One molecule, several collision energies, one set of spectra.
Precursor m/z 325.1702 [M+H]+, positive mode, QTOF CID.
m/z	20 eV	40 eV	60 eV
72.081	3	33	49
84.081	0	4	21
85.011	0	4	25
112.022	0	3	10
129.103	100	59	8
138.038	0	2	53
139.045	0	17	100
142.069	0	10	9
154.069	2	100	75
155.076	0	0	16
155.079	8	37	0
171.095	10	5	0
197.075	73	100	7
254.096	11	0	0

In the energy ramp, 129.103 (C6H13N2O+) starts as the base peak and 139.045 (C7H9NS+) ends as it.
{"fragments": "254.096 C11H16N3O2S+; 197.075 C9H13N2OS+; 155.076 C8H13NS+; 154.069 C8H12NS+; 139.045 C7H9NS+; 138.038 C7H8NS+; 129.103 C6H13N2O+; 84.081 C5H10N+", "formula": "C15H24N4O2S", "smiles": "CC(C)c1nc(CCNC(=O)NCC(=O)N2CCCC2)cs1"}
